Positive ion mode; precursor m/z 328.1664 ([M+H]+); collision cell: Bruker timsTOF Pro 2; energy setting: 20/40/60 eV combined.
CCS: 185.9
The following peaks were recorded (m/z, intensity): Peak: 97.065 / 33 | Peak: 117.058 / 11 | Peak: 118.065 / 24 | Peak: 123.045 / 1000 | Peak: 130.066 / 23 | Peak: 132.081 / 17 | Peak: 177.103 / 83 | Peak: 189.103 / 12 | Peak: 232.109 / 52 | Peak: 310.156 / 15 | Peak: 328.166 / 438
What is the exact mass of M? 327.1583. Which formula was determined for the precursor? C18H22N3O3+. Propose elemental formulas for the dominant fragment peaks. 232.109 C12H14N3O2+; 177.103 C10H13N2O+; 123.045 C7H7O2+; 97.065 C6H9O+. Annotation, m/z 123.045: C7H7O2+. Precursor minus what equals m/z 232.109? C6H8O. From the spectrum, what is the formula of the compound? C18H21N3O3. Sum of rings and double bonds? 10. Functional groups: amide, lactam, pyridine, furan. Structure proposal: Cc1cc(C)c(C(=O)NCC2CC(=O)N(C)C2c2cccnc2)o1.
